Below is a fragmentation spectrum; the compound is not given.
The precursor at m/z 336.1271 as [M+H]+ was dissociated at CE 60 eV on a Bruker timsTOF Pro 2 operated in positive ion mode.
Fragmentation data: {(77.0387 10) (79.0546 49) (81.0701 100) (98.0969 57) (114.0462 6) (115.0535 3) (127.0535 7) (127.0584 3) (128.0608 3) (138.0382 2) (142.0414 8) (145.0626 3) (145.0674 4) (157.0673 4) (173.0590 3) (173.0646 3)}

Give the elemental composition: C17H21NO4S. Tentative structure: COc1ccc(S(=O)(=O)NC2CCCCC2O)c2ccccc12.
